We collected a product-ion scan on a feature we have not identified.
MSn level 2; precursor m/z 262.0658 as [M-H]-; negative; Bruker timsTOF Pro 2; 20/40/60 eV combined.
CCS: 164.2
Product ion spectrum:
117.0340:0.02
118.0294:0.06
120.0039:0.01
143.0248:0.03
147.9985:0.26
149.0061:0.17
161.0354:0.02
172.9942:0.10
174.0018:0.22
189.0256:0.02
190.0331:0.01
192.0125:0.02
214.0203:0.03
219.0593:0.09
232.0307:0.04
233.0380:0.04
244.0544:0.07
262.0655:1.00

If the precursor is [M-H]-, then M = 262.0658 + 1.0073 = 263.0731 Da.
The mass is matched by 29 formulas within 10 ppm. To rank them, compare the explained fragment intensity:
C12H13N3O2S +0.9 ppm, 100%
C6H12F3N3O5 +0.7 ppm, 91%
C7H14ClN7S +4.1 ppm, 83%
C12H13N3O2S was retained as the molecular formula: +0.9 ppm, RDBE 8, best fragment agreement.
Explaining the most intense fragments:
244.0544 C12H10N3OS-, loss of water (H2O)
219.0593 C11H11N2OS-, loss of isocyanic acid (CHNO)
174.0018 C9H4NOS-, loss of C3H8N2O
172.9942 C9H3NOS-, loss of C3H9N2O
118.0294 C7H4NO-, loss of C5H8N2OS
These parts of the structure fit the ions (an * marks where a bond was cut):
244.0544 *c1ccc(-c2csc(CCN)n2)cc1C(N)=O
219.0593 *c1cc(-c2csc(CCN)n2)ccc1O
174.0018 *c1nc(-c2ccc(O)c(*)c2)cs1
172.9942 *c1nc(-c2ccc(O)c(*)c2)cs1
Assigned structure NCCc1nc(-c2ccc(O)c(C(N)=O)c2)cs1; molecular formula C12H13N3O2S.
